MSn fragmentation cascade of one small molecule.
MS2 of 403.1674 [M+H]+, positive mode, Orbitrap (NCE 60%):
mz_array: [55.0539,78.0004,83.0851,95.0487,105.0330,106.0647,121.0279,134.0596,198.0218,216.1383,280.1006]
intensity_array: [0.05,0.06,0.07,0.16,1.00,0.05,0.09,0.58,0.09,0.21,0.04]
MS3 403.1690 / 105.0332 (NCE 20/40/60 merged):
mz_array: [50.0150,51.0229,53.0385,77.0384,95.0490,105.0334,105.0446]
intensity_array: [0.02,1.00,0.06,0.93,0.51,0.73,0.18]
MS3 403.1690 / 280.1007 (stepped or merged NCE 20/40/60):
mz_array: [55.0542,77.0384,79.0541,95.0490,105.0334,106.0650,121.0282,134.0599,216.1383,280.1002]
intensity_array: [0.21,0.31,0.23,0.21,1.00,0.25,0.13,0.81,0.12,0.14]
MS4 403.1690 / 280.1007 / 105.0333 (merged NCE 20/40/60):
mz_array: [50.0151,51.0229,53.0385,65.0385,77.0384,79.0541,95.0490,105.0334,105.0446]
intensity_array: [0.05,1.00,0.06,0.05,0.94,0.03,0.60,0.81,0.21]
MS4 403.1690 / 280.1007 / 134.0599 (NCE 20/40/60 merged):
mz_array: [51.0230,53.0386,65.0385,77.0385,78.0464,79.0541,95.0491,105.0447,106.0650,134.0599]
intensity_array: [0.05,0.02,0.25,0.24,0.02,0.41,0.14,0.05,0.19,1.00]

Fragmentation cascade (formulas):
C21H27N2O4S+, minus C14H22N2O3S gives C7H5O+
C21H27N2O4S+, minus C7H9NO gives C14H18NO3S+, minus C7H13NO2S gives C7H5O+
C21H27N2O4S+, minus C7H9NO gives C14H18NO3S+, minus C6H10O2S gives C8H8NO+
formula	C21H26N2O4S
smiles	COc1ccccc1NC(=O)c1ccc(S(=O)(=O)N(C)C2CCCCC2)cc1
